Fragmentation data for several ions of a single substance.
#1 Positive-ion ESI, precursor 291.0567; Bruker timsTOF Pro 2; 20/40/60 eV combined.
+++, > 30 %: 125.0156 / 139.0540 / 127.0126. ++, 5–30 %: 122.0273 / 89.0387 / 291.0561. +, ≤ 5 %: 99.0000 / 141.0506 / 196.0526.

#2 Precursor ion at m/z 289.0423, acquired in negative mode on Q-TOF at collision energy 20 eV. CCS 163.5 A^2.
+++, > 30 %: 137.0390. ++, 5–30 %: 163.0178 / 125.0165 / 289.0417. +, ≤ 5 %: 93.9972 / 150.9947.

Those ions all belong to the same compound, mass 290.0494 from 291.0567 as [M+H]+, 290.0496 from 289.0423 as [M-H]-.
Q: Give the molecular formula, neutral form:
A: C11H15ClN2O3S
Q: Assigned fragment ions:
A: from the [M-H]- precursor, 163.0178 C4H7N2O3S-; 137.0390 C3H9N2O2S-; 125.0165 C7H6Cl-; 93.9972 CH4NO2S-
Q: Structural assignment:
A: CS(=O)(=O)NCCNC(=O)Cc1ccccc1Cl
